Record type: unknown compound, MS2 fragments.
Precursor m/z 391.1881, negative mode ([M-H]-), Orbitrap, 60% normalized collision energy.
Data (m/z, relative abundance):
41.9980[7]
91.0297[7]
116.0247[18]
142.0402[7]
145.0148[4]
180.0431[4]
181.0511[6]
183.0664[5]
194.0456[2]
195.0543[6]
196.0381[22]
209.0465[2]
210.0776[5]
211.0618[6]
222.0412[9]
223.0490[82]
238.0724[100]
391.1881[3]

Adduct [M-H]- -> M = 391.1881 + 1.0073 = 392.1954 Da
Searched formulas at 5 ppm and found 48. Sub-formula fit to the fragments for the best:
C16H25ClN10 +0.4 ppm, 95%
C17H29FN2O7 -1.3 ppm, 92%
C21H24N6O2 -1.8 ppm, 100%
C12H26FN10O2P -2.1 ppm, 92%
m/z 41.9980 cannot arise from C16H25ClN10, but from C21H24N6O2 it is readily CNO-.
C21H24N6O2 (-1.8 ppm, RDBE 13) gives the best fit to the product ions.
Key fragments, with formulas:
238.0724 C12H8N5O-, loss of C9H15NO
223.0490 C11H5N5O-, loss of C10H18NO
222.0412 C11H4N5O-, loss of C10H19NO
142.0402 C8H4N3-, loss of C13H19N3O2
41.9980 CNO-, loss of C20H23N5O; cyanate
Candidate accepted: COC1C2CC3CN(C(=O)Nc4c(-c5cnn(C)c5)nc5ccccn45)C1C3C2, C21H24N6O2.
